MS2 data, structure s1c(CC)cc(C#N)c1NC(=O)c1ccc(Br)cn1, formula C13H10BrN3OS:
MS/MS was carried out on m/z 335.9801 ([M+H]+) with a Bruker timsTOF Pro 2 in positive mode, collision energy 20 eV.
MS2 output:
peak_list <- data.frame(MZ = c(183.940, 335.980, 317.970, 155.945, 173.956),
  rel_int = c(100, 40, 28, 27, 4),
  ann = c("C6H3BrNO+", "C13H11BrN3OS+", "C13H9BrN3S+", "C5H3BrN+", NA))
CCS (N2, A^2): 170.4
